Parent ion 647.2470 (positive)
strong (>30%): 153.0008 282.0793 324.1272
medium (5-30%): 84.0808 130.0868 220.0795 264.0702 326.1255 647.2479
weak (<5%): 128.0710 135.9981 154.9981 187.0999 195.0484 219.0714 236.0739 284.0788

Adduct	[2M+H]+
Formula	C16H21NO4S
Fragments	324.1272 C16H22NO4S+; 282.0793 C13H16NO4S+; 220.0795 C12H14NOS+; 153.0008 C7H5O2S+; 84.0808 C5H10N+
Smiles	CC(C)S(=O)c1ccc(C(=O)N2CCCCC2C(=O)O)cc1
Instrument	Bruker timsTOF Pro 2
Collision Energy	20/40/60 eV combined
Ccs	245.7
